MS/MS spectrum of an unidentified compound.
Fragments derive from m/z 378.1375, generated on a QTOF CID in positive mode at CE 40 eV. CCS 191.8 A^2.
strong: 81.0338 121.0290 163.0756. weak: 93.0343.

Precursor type [M+H]+; M(neutral) = 378.1375 - 1.0073 = 377.1302 Da.
Taking C19H23NO5S from the 98 candidates at 10 ppm (+1.4 ppm error, RDBE 9).
My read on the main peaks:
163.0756 C10H11O2+, loss of C9H13NO3S
121.0290 C7H5O2+, loss of C12H19NO3S
81.0338 C5H5O+, loss of C14H19NO4S
Bond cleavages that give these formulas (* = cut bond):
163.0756 *C(=O)c1ccc(OCCC)cc1
121.0290 *Oc1ccc(C(*)=O)cc1
81.0338 *Cc1ccco1
Compound: N-(1,1-dioxo-1lambda6-thiolan-3-yl)-N-[(furan-2-yl)methyl]-4-propoxybenzamide. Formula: C19H23NO5S. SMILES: CCCOc1ccc(C(=O)N(Cc2ccco2)C2CCS(=O)(=O)C2)cc1.
Isomers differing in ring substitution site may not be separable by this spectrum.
